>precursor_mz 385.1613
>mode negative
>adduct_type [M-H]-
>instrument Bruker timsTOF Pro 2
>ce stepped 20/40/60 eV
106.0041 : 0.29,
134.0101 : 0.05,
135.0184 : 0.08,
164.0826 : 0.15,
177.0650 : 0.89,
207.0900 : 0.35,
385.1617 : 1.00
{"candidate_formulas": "C16H21F3N6O2 (+2.0 ppm), C15H31O9P (-5.2 ppm), C19H18N10 (-7.8 ppm), C15H27N6O2PS (+8.3 ppm), C16H26F4N2O2S (+9.0 ppm); 98 CHNOPSFCl formulas within 10 ppm", "formula": "C16H21F3N6O2", "fragments": "207.0900 C9H11N4O2-, 177.0650 C7H8F3N2-, 164.0826 C8H10N3O-, 135.0184 C4H2F3N2-", "smiles": "COCc1nc2n(n1)CC(NC(=O)c1cnn(C(C)C)c1C(F)(F)F)CC2"}
